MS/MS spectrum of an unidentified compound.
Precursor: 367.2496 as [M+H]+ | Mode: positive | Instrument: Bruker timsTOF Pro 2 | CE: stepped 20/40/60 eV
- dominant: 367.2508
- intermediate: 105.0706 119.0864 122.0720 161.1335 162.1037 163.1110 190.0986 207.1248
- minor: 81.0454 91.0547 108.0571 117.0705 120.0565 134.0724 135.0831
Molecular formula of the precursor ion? C22H31N4O+. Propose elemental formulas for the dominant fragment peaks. 190.0986 C10H12N3O+; 163.1110 C11H15O+; 162.1037 C9H12N3+; 161.1335 C12H17+; 105.0706 C8H9+. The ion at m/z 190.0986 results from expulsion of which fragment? C12H19N. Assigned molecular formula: C22H30N4O. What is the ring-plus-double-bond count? 10. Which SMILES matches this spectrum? Cc1cccc(C(NC(=O)C2CCN(c3cnccn3)CC2)C(C)(C)C)c1.
